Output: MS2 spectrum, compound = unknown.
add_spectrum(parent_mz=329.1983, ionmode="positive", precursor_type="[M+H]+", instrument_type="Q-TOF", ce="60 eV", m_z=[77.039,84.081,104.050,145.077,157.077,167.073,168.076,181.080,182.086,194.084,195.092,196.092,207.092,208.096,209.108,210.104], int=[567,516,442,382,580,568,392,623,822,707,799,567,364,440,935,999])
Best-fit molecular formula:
C18H24N4O2
Proposed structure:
NC(=O)c1cn(-c2ccccc2)nc1C1CCCN(CCCO)C1
Proposed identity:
3-[1-(3-hydroxypropyl)piperidin-3-yl]-1-phenyl-1H-pyrazole-4-carboxamide
